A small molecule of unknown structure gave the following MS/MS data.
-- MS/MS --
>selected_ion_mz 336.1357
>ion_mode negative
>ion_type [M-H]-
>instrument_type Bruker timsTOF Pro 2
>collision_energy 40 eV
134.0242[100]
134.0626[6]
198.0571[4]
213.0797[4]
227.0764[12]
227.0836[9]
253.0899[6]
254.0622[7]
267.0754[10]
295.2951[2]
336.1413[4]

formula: C19H19N3O3
smiles: CC(=O)Nc1ccc(C(=O)Nc2cccc(OCCCC#N)c2)cc1
